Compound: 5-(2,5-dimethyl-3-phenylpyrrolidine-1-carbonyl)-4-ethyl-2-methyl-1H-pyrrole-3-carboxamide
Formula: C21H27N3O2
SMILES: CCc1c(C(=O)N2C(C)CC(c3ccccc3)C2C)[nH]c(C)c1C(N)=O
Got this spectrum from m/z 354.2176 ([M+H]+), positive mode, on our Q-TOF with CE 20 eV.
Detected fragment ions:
354.2183|100,176.1439|96,202.1230|16,159.1173|12,179.0819|11,117.0703|5,174.1282|3
